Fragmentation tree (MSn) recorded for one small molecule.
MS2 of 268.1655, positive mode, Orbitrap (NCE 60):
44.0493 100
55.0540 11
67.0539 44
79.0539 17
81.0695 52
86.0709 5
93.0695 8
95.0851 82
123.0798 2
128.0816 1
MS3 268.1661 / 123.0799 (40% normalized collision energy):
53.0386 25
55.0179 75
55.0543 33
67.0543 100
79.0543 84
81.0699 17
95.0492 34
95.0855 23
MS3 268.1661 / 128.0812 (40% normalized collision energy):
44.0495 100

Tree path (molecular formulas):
C13H22N3O3+, minus C5H11N3O2 gives C8H11O+
C13H22N3O3+, minus C8H12O2 gives C5H10N3O+
- How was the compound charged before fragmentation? [M+H]+
- Formula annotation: C13H21N3O3
- Annotated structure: Cc1nc(CN(C)C(=O)CC2CCCCC2O)no1
